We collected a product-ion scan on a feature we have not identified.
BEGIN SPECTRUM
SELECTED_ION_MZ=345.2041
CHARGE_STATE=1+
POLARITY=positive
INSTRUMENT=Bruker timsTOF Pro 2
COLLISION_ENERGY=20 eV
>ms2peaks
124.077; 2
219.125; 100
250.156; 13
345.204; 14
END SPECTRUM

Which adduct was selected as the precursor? [M+H]+. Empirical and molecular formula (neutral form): C17H24N6O2. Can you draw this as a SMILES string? CC(C)(C)c1noc(CN2CCC(C(=O)Nc3ncccn3)CC2)n1.
